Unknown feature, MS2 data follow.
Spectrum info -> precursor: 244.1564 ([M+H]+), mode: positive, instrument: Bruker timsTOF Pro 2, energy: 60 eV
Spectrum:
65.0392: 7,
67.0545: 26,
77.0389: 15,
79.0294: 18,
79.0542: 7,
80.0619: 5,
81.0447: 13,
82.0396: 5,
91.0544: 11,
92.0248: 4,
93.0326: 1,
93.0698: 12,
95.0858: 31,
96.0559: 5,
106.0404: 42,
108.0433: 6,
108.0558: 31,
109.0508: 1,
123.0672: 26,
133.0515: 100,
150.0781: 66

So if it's [M+H]+, the molecule itself is 244.1564 - 1.0073 = 243.1491 Da.
10 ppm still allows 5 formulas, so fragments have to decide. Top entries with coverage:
C10H18FN5O -1.7 ppm, 50%
C13H17N5 +3.0 ppm, 95%
C12H22ClN3 -4.5 ppm, 21%
C7H19F2N5O2 -6.4 ppm, 4%
C12H21NO4 +8.5 ppm, 16%
C13H17N5 is favoured by the fragmentation data (+3.0 ppm; RDBE 8).
Consistent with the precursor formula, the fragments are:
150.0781 C6H8N5+, loss of C7H10
133.0515 C6H5N4+, loss of C7H13N
95.0858 C7H11+, loss of C6H7N5
93.0698 C7H9+, loss of C6H9N5
91.0544 C7H7+, loss of C6H11N5
79.0542 C6H7+, loss of C7H11N5
77.0389 C6H5+, loss of C7H13N5
67.0545 C5H7+, loss of C8H11N5
65.0392 C5H5+, loss of C8H13N5
Fragment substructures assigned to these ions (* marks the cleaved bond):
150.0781 *Nc1ncnc2c1ncn2C
133.0515 *c1ncnc2c1ncn2C
95.0858 *C1CC2CCC1C2
93.0698 *C1CC2CCC1C2
Structure: Cn1cnc2c(NC3CC4CCC3C4)ncnc21 (C13H17N5).
